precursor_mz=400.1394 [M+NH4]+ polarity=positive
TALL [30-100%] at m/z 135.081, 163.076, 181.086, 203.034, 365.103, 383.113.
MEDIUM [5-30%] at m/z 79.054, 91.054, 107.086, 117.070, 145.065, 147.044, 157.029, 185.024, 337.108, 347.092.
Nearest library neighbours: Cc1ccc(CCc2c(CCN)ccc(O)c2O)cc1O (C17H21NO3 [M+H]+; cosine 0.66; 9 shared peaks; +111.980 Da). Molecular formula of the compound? C21H18O7. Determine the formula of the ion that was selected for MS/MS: C21H22NO7+. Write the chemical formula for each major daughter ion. 383.113 C21H19O7+, 365.103 C21H17O6+, 203.034 C11H7O4+, 181.086 C10H13O3+, 163.076 C10H11O2+, 147.044 C9H7O2+, 135.081 C9H11O+, 91.054 C7H7+. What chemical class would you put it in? Furanocoumarins. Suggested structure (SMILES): CC1=CC(CC2(C)OC2COc2c3occc3cc3ccc(=O)oc23)OC1=O. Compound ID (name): 2',3'-Epoxyindicolactone. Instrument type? Orbitrap ID-X. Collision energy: NCE 15/20/60 merged.
